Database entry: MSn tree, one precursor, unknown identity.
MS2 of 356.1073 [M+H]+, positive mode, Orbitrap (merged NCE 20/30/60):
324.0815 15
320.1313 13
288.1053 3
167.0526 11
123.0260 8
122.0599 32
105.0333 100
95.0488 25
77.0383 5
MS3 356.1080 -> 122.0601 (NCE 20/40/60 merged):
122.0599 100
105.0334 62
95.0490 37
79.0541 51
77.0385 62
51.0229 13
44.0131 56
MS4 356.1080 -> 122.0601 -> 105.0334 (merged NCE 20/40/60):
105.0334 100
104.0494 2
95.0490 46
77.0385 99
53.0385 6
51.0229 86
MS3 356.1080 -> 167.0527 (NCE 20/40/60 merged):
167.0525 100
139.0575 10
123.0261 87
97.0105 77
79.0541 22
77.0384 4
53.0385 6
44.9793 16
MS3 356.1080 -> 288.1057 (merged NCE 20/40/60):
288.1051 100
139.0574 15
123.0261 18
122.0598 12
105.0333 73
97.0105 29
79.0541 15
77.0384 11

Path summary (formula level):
C17H23ClNO3S+ -(C10H15ClO2S)-> C7H8NO+ -(H3N)-> C7H5O+
C17H23ClNO3S+ -(C8H12ClNO2)-> C9H11OS+
C17H23ClNO3S+ -(CH5ClO)-> C16H18NO2S+
{"formula": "C17H22ClNO3S", "smiles": "COC(=O)CCCCC1SCC(NC(=O)c2ccccc2)C1Cl"}
